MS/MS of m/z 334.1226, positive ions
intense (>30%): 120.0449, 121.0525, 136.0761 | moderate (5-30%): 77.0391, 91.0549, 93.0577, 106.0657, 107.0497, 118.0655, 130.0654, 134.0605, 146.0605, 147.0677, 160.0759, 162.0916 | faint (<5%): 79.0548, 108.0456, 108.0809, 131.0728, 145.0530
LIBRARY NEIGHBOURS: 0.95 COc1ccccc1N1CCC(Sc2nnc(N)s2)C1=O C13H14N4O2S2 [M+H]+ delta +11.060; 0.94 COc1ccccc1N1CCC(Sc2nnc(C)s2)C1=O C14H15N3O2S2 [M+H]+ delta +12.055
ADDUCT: [M+H]+
NEUTRAL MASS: 333.1147
FORMULA: C16H19N3O3S
PRECURSOR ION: C16H20N3O3S+
DIAGNOSTIC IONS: 77.0391 = phenyl
RDBE: 9
GROUPS: lactam; methoxy; thioether; benzene ring
SMILES: CCCc1nnc(SC2CCN(c3ccccc3OC)C2=O)o1
INSTRUMENT: Bruker timsTOF Pro 2
COLLISION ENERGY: 60 eV
CCS: 178.8
